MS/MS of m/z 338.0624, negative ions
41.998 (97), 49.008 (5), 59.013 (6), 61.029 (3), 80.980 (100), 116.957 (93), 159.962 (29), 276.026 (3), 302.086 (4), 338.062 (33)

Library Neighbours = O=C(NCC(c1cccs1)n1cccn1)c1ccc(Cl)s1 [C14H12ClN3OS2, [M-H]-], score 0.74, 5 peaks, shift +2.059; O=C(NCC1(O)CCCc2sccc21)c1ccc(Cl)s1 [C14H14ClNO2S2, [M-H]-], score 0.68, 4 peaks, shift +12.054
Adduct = [M-H]-
Neutral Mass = 339.0696
Candidate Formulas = C16H18ClNO3S (+0.2 ppm), C15H10FN7S (-1.7 ppm), C9H18ClN7OS2 (-1.8 ppm); 45 CHNOPSFCl formulas within 5 ppm
Formula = C16H18ClNO3S
Smiles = Cc1ccc(C(CNC(=O)c2ccc(Cl)s2)OCCO)cc1
Instrument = Orbitrap ID-X, MSn scans merged into one pseudo-MS2
Collision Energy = stepped or merged NCE 20/30/40/60
